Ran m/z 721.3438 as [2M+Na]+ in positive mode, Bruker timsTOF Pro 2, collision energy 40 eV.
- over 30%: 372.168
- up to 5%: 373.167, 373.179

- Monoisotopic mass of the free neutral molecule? 349.1790
- Which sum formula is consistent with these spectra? C21H23N3O2
